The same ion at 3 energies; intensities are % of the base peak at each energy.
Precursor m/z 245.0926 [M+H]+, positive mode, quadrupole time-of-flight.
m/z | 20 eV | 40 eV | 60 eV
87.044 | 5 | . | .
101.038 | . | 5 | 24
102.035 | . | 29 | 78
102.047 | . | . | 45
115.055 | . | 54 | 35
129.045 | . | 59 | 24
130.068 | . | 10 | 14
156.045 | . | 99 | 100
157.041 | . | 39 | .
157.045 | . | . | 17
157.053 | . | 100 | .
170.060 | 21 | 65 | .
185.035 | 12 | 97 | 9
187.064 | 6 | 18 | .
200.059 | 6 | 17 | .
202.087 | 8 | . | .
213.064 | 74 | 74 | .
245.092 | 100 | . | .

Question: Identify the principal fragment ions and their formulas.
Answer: 200.059 C11H8N2O2+, 185.035 C10H5N2O2+, 157.041 C9H5N2O+, 101.038 C8H5+
Question: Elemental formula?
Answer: C13H12N2O3
Question: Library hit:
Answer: 3-(1-benzofuran-2-yl)-5-(2-methoxyethyl)-1,2,4-oxadiazole
Question: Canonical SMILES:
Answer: COCCc1nc(-c2cc3ccccc3o2)no1
